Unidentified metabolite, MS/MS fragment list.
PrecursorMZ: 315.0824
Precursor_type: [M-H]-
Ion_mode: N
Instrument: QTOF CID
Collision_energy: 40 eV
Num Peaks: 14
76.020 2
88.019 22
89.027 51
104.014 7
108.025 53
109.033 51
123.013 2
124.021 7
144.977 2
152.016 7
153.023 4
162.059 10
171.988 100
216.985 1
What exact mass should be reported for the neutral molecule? 316.0893. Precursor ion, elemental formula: C13H16FN2O4S-. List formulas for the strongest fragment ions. 171.988 C6H3FNO2S-; 162.059 C6H12NO2S-; 152.016 C7H3FNO2-; 124.021 C6H3FNO-; 108.025 C6H3FN-; 104.014 C6H2NO-; 89.027 C6H3N-; 88.019 C6H2N-. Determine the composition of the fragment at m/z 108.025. C6H3FN-. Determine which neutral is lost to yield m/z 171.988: C7H13NO2. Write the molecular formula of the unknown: C13H17FN2O4S. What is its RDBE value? 6. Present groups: carboxylic acid, aniline nitrogen, sulfonamide, benzene ring, piperidine, aryl fluoride. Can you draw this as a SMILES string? CC1CCN(S(=O)(=O)Nc2ccc(F)c(C(=O)O)c2)CC1.
